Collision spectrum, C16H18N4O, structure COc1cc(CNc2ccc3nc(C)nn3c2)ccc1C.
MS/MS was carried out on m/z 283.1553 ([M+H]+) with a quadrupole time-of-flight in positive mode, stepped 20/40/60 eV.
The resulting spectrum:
80.038 13
121.064 15
135.079 7
148.075 58
267.125 6
268.132 4
283.157 100
